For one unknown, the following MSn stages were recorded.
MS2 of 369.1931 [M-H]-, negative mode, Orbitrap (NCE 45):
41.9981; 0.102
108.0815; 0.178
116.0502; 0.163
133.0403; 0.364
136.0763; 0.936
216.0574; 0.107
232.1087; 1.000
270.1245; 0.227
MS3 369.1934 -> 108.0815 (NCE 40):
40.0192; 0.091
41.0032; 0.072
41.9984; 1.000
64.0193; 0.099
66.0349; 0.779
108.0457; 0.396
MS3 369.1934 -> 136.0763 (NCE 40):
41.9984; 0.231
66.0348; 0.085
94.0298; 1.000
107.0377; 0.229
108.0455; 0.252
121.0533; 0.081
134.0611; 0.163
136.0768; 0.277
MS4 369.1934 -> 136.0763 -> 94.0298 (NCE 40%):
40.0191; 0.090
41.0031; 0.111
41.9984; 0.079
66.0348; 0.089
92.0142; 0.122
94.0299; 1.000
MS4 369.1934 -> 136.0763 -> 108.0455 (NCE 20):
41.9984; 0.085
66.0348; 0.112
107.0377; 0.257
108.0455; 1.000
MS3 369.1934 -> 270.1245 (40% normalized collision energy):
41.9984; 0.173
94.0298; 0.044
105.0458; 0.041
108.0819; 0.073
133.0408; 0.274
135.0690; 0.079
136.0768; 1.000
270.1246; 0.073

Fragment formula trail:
C20H25N4O3- -(C13H15N3O3)-> C7H10N-
C20H25N4O3- -(C12H15N3O2)-> C8H10NO- -(C3H6)-> C5H4NO-
C20H25N4O3- -(C12H15N3O2)-> C8H10NO- -(C2H4)-> C6H6NO-
C20H25N4O3- -(C5H9NO)-> C15H16N3O2-
formula	C20H26N4O3
smiles	CC(C)c1cc(C(=O)Nc2ccc(NC(=O)CCN(C)C)cc2)cc(=O)[nH]1
